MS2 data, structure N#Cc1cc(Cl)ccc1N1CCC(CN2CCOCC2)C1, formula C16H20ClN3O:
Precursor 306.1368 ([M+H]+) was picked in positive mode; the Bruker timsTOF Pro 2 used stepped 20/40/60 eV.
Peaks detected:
Tall [over 30%]: 306.1369 [C16H21ClN3O+]	100.0764 [C5H10NO+]. Medium [5 to 30%]: 219.0687 [C12H12ClN2+]	165.0182	167.0735 [C12H9N+]	163.0066 [C8H4ClN2+]. Short [up to 5%]: 183.0921 [C12H11N2+]	184.0994 [C12H12N2+]	202.0419 [C12H9ClN+]	70.0655 [C4H8N+].
